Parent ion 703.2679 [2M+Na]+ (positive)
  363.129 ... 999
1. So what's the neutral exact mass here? 340.1399
2. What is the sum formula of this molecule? C17H19F3N2O2
3. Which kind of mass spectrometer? Bruker timsTOF Pro 2
4. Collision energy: 40 eV
5. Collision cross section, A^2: 248.8
